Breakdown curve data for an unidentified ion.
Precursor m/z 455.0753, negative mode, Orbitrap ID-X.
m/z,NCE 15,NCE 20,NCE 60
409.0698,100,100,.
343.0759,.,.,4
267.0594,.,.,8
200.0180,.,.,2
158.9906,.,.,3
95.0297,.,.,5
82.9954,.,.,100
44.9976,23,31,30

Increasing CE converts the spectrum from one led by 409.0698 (C18H18FN2O4S2-) to one led by 82.9954 (C4H3S-).
Precursor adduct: [M+HCOO]-. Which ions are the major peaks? 409.0698 C18H18FN2O4S2-, 82.9954 C4H3S-. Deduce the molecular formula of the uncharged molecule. C18H19FN2O4S2. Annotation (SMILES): C12CC(CC1NC(=O)c1cccs1)N(S(=O)(=O)c1cc(F)ccc1OC)C2.
